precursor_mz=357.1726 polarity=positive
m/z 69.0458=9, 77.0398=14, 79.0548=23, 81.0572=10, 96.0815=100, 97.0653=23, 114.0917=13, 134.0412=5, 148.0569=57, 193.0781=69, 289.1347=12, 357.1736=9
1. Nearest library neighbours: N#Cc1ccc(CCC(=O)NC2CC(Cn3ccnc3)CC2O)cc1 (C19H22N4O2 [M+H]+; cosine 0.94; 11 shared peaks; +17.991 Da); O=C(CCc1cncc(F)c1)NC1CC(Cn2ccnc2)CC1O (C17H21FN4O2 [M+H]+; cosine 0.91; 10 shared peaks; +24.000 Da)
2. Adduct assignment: [M+H]+
3. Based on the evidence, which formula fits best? C19H21FN4O2
4. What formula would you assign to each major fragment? 193.0781 C10H10FN2O+, 148.0569 C9H7FN+, 114.0917 C6H12NO+, 97.0653 C6H9O+, 96.0815 C6H10N+
5. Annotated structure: N#Cc1ccc(CCC(=O)NC2CC(Cn3ccnc3)CC2O)c(F)c1
6. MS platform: Bruker timsTOF Pro 2
7. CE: 40 eV
8. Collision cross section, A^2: 176.4
